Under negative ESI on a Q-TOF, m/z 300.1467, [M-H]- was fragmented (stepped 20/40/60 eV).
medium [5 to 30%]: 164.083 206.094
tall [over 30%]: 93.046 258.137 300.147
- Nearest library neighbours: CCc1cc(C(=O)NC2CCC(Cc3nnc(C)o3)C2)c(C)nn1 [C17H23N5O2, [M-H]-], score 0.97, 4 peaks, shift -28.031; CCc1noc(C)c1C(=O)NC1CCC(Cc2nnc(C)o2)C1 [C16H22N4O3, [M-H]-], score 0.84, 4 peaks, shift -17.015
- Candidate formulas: C15H19N5O2 (+0.3 ppm), C13H24N3O3P (-5.2 ppm), C13H18F3N5 (+8.5 ppm); 23 CHNOPSFCl formulas within 10 ppm
- Which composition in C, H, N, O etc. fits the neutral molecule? C15H19N5O2
- Peak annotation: 258.137 C13H16N5O-; 206.094 C10H12N3O2-; 93.046 C5H5N2-
- Annotated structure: Cc1nnc(CC2CCC(NC(=O)c3ccnnc3C)C2)o1
